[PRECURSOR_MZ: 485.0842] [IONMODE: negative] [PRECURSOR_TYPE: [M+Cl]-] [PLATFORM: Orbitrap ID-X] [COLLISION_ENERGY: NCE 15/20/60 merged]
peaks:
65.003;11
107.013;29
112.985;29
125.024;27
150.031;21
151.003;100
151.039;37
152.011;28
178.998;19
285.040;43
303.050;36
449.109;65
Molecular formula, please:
C21H22O11
Determine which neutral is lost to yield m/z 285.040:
C6H13ClO5
Predicted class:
Flavonoid glycosides
What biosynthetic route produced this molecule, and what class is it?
Shikimates and Phenylpropanoids / Flavonoids / Dihydroflavonols
Structure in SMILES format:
CC1OC(OC2C(=O)c3c(O)cc(O)cc3OC2c2ccc(O)c(O)c2)C(O)C(O)C1O
